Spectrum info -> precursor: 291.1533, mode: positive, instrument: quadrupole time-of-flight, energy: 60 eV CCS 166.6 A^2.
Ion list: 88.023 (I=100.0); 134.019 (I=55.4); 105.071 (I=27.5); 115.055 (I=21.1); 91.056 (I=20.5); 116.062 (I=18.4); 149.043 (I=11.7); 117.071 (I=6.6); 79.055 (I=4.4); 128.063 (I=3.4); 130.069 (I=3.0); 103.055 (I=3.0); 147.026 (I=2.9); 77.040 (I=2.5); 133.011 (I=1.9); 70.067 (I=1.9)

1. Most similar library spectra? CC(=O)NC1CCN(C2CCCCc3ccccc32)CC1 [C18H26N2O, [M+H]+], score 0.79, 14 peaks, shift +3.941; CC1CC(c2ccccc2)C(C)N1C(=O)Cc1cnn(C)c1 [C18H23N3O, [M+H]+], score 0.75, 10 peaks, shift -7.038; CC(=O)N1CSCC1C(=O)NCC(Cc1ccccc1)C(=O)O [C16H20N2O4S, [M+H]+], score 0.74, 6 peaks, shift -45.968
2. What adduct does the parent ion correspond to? [M+H]+
3. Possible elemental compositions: C10H21F3N2O4 (+2.3 ppm), C16H22N2OS (+2.5 ppm), C13H20F6 (-3.1 ppm), C18H20F2O (-7.6 ppm); 23 CHNOPSFCl formulas within 10 ppm
4. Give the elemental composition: C16H22N2OS
5. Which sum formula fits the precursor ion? C16H23N2OS+
6. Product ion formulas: 149.043 C9H9S+, 134.019 C8H6S+, 117.071 C9H9+, 116.062 C9H8+, 115.055 C9H7+, 105.071 C8H9+, 91.056 C7H7+, 88.023 C3H6NS+
7. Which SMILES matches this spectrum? CC1SCCN(CC(=O)NC2CC2)C1c1ccccc1
